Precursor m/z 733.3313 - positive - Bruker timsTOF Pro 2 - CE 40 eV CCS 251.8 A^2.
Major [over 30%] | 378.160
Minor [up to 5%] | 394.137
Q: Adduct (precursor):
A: [2M+Na]+
Q: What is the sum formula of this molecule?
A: C17H23F2N3O3
